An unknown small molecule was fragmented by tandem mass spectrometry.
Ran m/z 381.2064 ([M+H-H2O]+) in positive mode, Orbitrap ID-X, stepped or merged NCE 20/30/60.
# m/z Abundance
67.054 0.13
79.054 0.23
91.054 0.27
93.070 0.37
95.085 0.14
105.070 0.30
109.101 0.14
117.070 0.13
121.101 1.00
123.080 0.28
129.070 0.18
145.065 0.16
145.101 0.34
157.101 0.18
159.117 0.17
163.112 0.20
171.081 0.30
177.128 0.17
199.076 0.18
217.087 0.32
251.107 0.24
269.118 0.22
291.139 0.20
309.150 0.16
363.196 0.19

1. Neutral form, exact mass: 398.2093
2. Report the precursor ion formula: C24H29O4+
3. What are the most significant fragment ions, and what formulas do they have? 217.087 C13H13O3+; 145.101 C11H13+; 121.101 C9H13+; 105.070 C8H9+; 93.070 C7H9+
4. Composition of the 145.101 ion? C11H13+
5. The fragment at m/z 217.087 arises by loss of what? C11H16O
6. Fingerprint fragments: 91.054 = benzyl/tropylium
7. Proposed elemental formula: C24H30O5
8. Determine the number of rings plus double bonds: 10
9. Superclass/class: Fatty alcohols
10. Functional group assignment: carboxylic acid; alcohol; benzene ring; alkyne
11. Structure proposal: CC#CCC(C)C(O)C=CC1C(O)CC2Oc3c(CCCC(=O)O)cccc3C21
12. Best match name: beraprost
